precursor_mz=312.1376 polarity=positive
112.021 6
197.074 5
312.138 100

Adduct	[M+H]+
Neutral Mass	311.1304
Formula	C14H21N3O3S
Groups	amide, tertiary amine, morpholine, thiazole
Smiles	Cc1nc(CN2CCOC(C(=O)N3CCOCC3)C2)cs1
Instrument	Orbitrap ID-X
Collision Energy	NCE 20
